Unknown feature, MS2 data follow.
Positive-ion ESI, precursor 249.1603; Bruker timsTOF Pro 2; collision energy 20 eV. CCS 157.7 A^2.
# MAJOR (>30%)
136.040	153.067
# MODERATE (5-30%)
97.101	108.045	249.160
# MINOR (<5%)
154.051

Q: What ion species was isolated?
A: [M+H]+
Q: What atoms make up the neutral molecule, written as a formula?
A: C14H20N2O2
Q: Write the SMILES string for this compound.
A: CC(NC(=O)c1ncoc1C1CC1)C1CCCC1
